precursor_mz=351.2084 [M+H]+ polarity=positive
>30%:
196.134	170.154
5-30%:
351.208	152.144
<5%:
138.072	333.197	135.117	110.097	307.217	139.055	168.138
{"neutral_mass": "350.2006", "formula": "C19H27FN2O3", "neutral_losses": "H2O (water) to 333.197", "name": "N-{[3-fluoro-4-(hydroxymethyl)phenyl]methyl}-4-(oxan-2-yl)piperidine-1-carboxamide", "smiles": "O=C(NCc1ccc(CO)c(F)c1)N1CCC(C2CCCCO2)CC1", "instrument": "Bruker timsTOF Pro 2", "collision_energy": "20 eV", "ccs": "190.9"}
